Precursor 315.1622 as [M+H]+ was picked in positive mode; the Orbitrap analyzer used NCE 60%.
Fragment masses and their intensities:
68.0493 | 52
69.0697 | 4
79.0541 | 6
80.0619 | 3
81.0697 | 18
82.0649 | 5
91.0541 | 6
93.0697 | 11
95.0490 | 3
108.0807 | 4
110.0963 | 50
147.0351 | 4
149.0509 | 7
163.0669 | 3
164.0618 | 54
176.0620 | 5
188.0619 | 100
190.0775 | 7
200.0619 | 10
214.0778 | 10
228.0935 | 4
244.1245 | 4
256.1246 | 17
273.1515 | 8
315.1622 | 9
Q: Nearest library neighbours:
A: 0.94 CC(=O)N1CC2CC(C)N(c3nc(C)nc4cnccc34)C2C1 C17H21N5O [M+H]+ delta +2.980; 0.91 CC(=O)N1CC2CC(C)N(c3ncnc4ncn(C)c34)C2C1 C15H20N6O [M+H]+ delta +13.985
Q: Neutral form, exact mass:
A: 314.1543
Q: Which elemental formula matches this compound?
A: C17H19FN4O
Q: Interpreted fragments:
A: 188.0619 C10H7FN3+; 164.0618 C8H7FN3+; 110.0963 C7H12N+; 81.0697 C6H9+; 68.0493 C4H6N+
Q: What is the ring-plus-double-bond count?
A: 10
Q: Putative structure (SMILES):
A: CC(=O)N1CC2CC(C)N(c3ncnc4cc(F)ccc34)C2C1
Q: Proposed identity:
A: 1-[1-(7-fluoroquinazolin-4-yl)-2-methyl-octahydropyrrolo[2,3-c]pyrrol-5-yl]ethan-1-one
